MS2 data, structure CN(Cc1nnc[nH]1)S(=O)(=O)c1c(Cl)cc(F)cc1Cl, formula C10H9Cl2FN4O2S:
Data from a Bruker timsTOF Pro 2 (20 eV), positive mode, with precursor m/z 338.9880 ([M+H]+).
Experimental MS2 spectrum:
# High, over 30%
175.029; 338.989
# Mid, 5 to 30%
82.041; 83.048; 257.956
# Low, up to 5%
111.067; 226.914; 269.957
Collision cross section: 169.0
